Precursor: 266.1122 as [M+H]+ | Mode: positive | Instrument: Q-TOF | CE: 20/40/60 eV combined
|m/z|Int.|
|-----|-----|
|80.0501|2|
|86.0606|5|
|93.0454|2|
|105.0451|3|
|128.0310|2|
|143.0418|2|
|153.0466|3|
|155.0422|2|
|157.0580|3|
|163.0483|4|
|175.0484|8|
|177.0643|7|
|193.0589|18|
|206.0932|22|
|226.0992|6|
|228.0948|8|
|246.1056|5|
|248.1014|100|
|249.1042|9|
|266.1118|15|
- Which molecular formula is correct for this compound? C10H14F3N3O2
- Compound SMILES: CCNC(=O)Cn1cc(CCO)c(C(F)(F)F)n1
- What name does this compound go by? N-ethyl-2-[4-(2-hydroxyethyl)-3-(trifluoromethyl)-1H-pyrazol-1-yl]acetamide
